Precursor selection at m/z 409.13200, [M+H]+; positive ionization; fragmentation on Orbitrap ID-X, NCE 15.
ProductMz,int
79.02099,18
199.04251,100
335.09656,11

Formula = C20H24O7S
Fragments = 199.04251 C9H11O3S+
Groups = carboxylic acid; benzene ring
Name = Tesaglitazar
Smiles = CCOC(Cc1ccc(OCCc2ccc(OS(C)(=O)=O)cc2)cc1)C(=O)O
